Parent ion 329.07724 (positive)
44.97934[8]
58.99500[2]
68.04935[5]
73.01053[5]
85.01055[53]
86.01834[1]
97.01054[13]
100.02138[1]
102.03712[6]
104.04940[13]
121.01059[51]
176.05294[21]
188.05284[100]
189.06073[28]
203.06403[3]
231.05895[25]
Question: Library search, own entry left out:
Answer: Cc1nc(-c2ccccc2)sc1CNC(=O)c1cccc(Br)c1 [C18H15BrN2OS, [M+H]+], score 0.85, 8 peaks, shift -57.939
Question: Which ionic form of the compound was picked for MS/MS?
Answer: [M+H]+
Question: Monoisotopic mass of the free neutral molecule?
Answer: 328.0704
Question: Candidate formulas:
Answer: C16H18ClFO2S (-0.1 ppm), C17H16N2OS2 (-1.3 ppm), C10H18F5O2PS (+4.4 ppm); 46 CHNOPSFCl formulas within 5 ppm
Question: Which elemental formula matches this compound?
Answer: C17H16N2OS2
Question: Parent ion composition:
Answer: C17H17N2OS2+
Question: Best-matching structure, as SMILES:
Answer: Cc1nc(-c2ccccc2)sc1CNC(=O)Cc1cccs1
Question: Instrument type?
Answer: Orbitrap ID-X
Question: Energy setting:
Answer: NCE 60
